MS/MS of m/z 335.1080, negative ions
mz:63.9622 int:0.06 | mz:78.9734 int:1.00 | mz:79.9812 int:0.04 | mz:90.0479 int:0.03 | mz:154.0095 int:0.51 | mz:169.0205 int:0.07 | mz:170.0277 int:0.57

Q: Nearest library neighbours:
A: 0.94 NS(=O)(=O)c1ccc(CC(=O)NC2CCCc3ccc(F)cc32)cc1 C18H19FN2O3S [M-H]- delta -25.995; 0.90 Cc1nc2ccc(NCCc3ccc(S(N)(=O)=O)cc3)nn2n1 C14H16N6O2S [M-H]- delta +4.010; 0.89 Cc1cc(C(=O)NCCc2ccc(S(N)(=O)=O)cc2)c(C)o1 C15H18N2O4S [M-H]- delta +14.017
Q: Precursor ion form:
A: [M-H]-
Q: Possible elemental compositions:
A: C16H17F5O2 (+1.2 ppm), C16H20N2O4S (+2.7 ppm), C15H22ClFO5 (+3.9 ppm), C10H22F2N2O6S (-4.1 ppm); 79 CHNOPSFCl formulas within 10 ppm
Q: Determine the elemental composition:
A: C16H20N2O4S
Q: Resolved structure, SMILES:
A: Cc1oc(C)c(C(=O)NCCc2ccc(S(N)(=O)=O)cc2)c1C
Q: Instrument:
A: Bruker timsTOF Pro 2
Q: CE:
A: 40 eV
Q: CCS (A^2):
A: 184.3
